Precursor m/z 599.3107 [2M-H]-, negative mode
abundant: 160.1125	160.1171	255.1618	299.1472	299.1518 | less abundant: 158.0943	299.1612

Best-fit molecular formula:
C16H20N4O2
Parent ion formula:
C32H39N8O4-
What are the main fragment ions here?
299.1518 C16H19N4O2-, 255.1618 C15H19N4-, 160.1125 C11H14N-
SMILES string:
CC1CCCN(Cc2cn(CC(=O)O)nn2)c2ccccc21
MS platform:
Bruker timsTOF Pro 2
Which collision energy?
40 eV
CCS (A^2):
243.1
